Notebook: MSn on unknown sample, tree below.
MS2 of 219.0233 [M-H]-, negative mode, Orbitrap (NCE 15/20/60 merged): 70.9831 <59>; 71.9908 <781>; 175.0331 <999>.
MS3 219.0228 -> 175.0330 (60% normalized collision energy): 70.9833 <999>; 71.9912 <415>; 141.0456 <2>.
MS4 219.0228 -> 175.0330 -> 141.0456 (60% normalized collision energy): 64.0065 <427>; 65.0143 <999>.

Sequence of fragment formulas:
C10H7N2O2S- -(CO2)-> C9H7N2S- -(H2S)-> C9H5N2-
{"formula": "C10H8N2O2S", "smiles": "OC(=O)c1snc(-c2ccccc2)c1N"}
